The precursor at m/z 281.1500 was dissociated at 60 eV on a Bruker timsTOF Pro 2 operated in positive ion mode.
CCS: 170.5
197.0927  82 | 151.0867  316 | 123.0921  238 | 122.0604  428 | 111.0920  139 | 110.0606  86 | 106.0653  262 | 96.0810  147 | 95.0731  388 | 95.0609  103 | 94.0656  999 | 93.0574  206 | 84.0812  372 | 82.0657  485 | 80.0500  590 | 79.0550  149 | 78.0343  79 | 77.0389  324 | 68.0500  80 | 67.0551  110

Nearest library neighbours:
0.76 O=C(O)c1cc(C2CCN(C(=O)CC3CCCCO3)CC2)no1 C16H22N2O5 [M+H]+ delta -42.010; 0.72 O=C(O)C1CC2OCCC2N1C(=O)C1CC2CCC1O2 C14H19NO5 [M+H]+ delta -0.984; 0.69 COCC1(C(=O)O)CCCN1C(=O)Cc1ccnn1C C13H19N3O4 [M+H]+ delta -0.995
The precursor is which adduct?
[M+H]+
Formula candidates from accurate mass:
C14H26ClFS (-0.2 ppm), C14H20N2O4 (+1.5 ppm), C11H21FN2O5 (-2.6 ppm), C14H20F4O (-8.2 ppm), C13H23F2O2P (+8.4 ppm); 18 CHNOPSFCl formulas within 10 ppm
Empirical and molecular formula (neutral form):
C14H20N2O4
Determine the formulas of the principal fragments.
151.0867 C8H11N2O+; 122.0604 C7H8NO+; 106.0653 C7H8N+; 95.0731 C6H9N+; 94.0656 C6H8N+; 84.0812 C5H10N+; 82.0657 C5H8N+; 80.0500 C5H6N+
How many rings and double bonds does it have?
6
Structure, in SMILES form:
C1CN(C(=O)CCCC)CCC1c1cc(C(=O)O)on1
